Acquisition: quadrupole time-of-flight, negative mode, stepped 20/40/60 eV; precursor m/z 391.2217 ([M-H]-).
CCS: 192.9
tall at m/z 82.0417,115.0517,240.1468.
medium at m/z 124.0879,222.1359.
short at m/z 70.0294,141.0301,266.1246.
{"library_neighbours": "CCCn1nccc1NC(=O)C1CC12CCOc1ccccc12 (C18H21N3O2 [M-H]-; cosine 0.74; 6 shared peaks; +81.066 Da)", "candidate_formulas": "C17H28N8O3 (+1.4 ppm), C16H33ClN6O3 (-3.3 ppm), C13H32F3N6O2P (+3.4 ppm), C13H32N10S2 (+9.4 ppm), C14H30ClFN10 (-9.6 ppm); 49 CHNOPSFCl formulas within 10 ppm", "formula": "C17H28N8O3", "rdbe": "8", "smiles": "CC(C)n1nccc1NC(=O)NCC(O)CNC(=O)Nc1ccnn1C(C)C"}
